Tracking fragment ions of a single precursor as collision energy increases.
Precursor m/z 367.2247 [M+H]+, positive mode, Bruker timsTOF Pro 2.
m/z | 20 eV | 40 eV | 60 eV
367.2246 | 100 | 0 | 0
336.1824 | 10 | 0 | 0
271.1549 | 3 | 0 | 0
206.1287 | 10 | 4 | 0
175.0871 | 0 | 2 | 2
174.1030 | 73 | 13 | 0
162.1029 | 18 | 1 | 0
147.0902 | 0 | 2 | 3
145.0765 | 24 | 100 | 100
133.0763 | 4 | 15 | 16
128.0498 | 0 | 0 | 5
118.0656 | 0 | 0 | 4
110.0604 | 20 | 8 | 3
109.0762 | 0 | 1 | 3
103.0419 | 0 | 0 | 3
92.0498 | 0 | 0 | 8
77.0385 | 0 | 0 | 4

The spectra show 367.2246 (C20H27N6O+) as the strongest signal at low energy, with 145.0765 (C9H9N2+) taking its place at high energy.
Q: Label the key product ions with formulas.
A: 336.1824 C19H22N5O+; 174.1030 C10H12N3+; 162.1029 C9H12N3+; 145.0765 C9H9N2+; 133.0763 C8H9N2+; 110.0604 C6H8NO+
Q: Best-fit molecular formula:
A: C20H26N6O
Q: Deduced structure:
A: Cc1c(C2C(CNCc3nc4ccccc4n3C)CC(=O)N2C)cnn1C
